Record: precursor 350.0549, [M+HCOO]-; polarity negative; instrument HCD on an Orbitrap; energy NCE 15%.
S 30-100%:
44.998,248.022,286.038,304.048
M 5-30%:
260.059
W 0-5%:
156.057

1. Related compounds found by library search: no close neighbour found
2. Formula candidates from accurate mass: C14H12ClN3O3 (-0.1 ppm), C11H15NO7S (-0.7 ppm), C10H10F3N5OS (+2.9 ppm), C10H13F2N5S2 (-4.4 ppm), C8H16FNO8S (-4.5 ppm); 28 CHNOPSFCl formulas within 5 ppm
3. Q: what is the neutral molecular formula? C14H12ClN3O3
4. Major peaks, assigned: 304.048 C14H11ClN3O3-; 286.038 C14H9ClN3O2-; 260.059 C13H11ClN3O-; 248.022 C11H7ClN3O2-
5. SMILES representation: c1cc(C#N)c(Cl)c(C)c1N1C(=O)C2C(O)CCN2C1=O
